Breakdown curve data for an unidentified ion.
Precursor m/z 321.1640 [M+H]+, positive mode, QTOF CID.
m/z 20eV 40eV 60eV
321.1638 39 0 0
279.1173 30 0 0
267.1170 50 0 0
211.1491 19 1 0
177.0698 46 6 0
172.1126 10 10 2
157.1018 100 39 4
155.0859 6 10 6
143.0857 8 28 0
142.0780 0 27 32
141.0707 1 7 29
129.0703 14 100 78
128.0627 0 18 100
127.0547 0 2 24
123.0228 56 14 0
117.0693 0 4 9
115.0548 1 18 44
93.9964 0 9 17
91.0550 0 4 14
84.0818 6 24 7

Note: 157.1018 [C12H13+] is the top peak at low CE, replaced by 128.0627 [C10H8+] once the energy is high.
Formula: C17H24N2O2S
Smiles: CN(C1CCC1)S(=O)(=O)N1CCC2(CCc3ccccc32)C1
